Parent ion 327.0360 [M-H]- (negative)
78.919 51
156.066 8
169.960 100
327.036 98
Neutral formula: C13H17BrN2O3
Can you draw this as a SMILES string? O=C(CN1CC(O)CC1CO)Nc1ccc(Br)cc1
Which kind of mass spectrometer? Bruker timsTOF Pro 2
Which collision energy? stepped 20/40/60 eV
CCS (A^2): 167.5
